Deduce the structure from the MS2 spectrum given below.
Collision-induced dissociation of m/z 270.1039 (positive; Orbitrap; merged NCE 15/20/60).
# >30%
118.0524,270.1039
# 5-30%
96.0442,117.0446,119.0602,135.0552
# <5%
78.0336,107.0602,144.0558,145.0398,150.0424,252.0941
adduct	[M+H]+
formula	C15H12FN3O
name	N-(4-fluoro-2-methylphenyl)imidazo[1,2-a]pyridine-6-carboxamide
smiles	Cc1cc(F)ccc1NC(=O)c1ccc2nccn2c1
